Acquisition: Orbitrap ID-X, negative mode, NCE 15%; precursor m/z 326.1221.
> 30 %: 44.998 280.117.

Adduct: [M+HCOO]-
Neutral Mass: 281.1239
Formula: C12H18F3NO3
Precursor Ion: C13H19F3NO5-
Fragments: 280.117 C12H17F3NO3-; 44.998 CHO2-
Neutral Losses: CH2O2 (formic acid from the adduct) to 280.117
Smiles: FC(F)(F)C(=O)C1CCN(C(=O)OC(C)(C)C)CC1
